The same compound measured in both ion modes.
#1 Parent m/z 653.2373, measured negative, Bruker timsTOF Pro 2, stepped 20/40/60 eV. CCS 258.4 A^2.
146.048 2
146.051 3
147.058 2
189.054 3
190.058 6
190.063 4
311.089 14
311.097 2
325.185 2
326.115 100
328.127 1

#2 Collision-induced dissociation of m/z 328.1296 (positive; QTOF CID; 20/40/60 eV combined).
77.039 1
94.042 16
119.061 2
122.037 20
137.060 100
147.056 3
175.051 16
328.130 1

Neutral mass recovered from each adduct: 327.1223 from 653.2373 as [2M-H]-; 327.1223 from 328.1296 as [M+H]+.
{"formula": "C17H17N3O4", "fragments": "from the [2M-H]- precursor, 326.115 C17H16N3O4-, 190.063 C9H8N3O2-", "smiles": "c1(=O)[nH]c2cc(C(=O)NCc3ccc(OC)c(O)c3)ccc2n1C"}
